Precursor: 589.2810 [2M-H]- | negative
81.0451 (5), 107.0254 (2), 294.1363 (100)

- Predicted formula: C16H17N5O
- Main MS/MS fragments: 294.1363 C16H16N5O-; 81.0451 C4H5N2-
- Putative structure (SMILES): Cn1cc(CNC(=O)Cc2ccn[nH]2)c(-c2ccccc2)n1
- Compound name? N-[(1-methyl-3-phenyl-1H-pyrazol-4-yl)methyl]-2-(1H-pyrazol-5-yl)acetamide
- MS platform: Bruker timsTOF Pro 2
- Which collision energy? 40 eV
- Collision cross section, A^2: 233.2
